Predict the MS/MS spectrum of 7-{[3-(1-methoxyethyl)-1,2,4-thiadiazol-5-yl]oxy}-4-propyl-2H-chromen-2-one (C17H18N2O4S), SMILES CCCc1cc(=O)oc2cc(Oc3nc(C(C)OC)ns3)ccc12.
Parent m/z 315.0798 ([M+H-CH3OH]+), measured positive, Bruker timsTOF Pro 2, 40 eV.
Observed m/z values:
(77.041,11) | (81.032,12) | (90.042,7) | (91.055,64) | (105.035,9) | (107.085,7) | (115.056,17) | (119.050,21) | (119.086,24) | (127.053,8) | (131.086,80) | (132.058,17) | (133.066,10) | (147.044,8) | (147.079,24) | (148.051,42) | (175.076,100) | (176.045,8) | (230.079,10) | (230.086,10)
